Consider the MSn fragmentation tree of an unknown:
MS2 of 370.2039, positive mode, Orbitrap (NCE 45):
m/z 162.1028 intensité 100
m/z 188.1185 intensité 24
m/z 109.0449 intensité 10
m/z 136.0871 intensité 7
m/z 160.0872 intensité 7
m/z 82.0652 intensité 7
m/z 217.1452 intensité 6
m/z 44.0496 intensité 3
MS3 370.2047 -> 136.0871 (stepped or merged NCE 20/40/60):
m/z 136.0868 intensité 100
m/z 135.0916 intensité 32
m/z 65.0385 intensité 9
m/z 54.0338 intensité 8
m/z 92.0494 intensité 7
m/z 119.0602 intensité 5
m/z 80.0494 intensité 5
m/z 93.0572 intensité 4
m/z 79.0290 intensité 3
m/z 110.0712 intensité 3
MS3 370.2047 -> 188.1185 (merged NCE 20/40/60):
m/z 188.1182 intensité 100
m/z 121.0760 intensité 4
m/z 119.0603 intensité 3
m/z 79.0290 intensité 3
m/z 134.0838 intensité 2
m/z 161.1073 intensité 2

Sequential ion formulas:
C20H25FN5O+ -(C13H15FN2O)-> C7H10N3+
C20H25FN5O+ -(C9H11FN2O)-> C11H14N3+
Q: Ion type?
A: [M+H]+
Q: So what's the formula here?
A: C20H24FN5O
Q: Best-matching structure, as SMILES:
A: O=C(CN1CCN(c2ccc(C3CC3)nn2)CC1)NCc1ccc(F)cc1
